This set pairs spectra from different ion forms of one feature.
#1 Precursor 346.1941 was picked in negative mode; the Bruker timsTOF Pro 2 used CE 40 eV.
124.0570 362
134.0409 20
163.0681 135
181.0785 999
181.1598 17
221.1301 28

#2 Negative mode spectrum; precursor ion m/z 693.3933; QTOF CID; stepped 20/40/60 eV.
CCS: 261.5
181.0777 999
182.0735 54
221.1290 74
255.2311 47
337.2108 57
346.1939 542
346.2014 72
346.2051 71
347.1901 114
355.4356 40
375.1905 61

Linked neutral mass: 347.2014 from 346.1941 as [M-H]-; 347.2003 from 693.3933 as [2M-H]-
{"formula": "C19H26FN3O2", "fragments": "from the [2M-H]- precursor, 346.1939 C19H25FN3O2-, 221.1290 C12H17N2O2-, 182.0735 C8H9FN3O-", "smiles": "C12CCC(C1)C(C(C)NC(=O)NCC(=O)Nc1cc(F)ccc1C)C2"}
